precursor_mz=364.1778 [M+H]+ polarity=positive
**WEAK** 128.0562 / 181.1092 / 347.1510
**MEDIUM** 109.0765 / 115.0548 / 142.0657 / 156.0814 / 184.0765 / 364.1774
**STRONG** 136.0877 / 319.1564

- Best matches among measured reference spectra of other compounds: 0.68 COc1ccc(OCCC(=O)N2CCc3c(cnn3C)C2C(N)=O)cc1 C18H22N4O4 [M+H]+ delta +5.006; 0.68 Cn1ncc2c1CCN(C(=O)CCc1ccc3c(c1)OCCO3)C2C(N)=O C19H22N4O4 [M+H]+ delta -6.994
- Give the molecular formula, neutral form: C20H21N5O2
- Molecular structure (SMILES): Cn1ncc2c1CCN(C(=O)CCc1cncc3ccccc13)C2C(N)=O
- MS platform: Bruker timsTOF Pro 2
- Which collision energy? stepped 20/40/60 eV
- Collision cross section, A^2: 186.7
